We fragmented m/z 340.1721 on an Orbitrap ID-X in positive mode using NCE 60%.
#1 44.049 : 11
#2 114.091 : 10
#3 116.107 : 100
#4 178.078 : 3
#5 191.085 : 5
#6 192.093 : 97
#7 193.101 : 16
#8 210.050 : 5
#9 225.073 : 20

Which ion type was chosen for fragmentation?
[M+H]+
Which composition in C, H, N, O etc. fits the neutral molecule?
C21H25NOS
Best-matching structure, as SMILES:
Cc1ccc2c(c1)C(OC1CCN(C)CC1)c1ccccc1CS2
